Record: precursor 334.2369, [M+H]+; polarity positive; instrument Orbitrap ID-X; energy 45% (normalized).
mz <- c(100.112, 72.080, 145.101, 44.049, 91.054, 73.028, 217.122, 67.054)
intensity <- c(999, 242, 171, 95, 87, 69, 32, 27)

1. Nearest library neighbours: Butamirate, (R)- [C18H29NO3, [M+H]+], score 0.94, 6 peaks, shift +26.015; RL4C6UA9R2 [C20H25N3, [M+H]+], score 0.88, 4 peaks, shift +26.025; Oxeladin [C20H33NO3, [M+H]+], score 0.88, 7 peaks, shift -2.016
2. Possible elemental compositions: C15H32ClN5O (+0.3 ppm), C14H32N5O2P (+0.8 ppm), C18H33F2NS (-1.7 ppm), C20H31NO3 (-2.3 ppm), C13H28FN7O2 (+2.3 ppm); 6 CHNOPSFCl formulas within 5 ppm
3. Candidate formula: C20H31NO3
4. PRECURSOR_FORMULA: C20H32NO3+
5. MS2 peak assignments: 145.101 C11H13+; 100.112 C6H14N+; 72.080 C4H10N+
6. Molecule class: Benzene and substituted derivatives
7. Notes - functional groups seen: ester, tertiary amine, benzene ring
8. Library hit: carbetapentane
9. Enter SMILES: CCN(CC)CCOCCOC(=O)C1(c2ccccc2)CCCC1
